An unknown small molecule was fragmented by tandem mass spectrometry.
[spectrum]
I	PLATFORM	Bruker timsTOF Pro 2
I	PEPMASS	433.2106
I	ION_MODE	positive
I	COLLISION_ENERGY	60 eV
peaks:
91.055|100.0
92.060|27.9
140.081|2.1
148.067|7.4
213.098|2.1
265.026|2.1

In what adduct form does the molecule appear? [M+Na]+. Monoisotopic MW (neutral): 410.2206. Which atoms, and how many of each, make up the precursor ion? C24H30N2NaO4+. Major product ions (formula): 91.055 C7H7+. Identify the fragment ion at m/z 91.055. C7H7+. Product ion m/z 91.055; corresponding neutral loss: C17H23N2NaO4. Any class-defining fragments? 91.055 = benzyl/tropylium. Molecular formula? C24H30N2O4. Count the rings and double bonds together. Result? 11. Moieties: amide, methoxy, carbamate, benzene ring. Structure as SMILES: COc1ccc(C2CCCCCN2C(=O)C(C)NC(=O)OCc2ccccc2)cc1.
